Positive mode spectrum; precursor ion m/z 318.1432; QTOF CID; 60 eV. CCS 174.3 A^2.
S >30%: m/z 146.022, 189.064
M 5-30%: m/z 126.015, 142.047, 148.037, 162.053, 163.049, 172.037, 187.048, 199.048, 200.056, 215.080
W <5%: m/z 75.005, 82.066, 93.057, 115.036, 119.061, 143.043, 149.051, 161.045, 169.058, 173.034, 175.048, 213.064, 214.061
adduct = [M+H]+
formula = C14H18F3N3O2
smiles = CCOC(=O)CN1CCN(c2ccc(C(F)(F)F)cn2)CC1
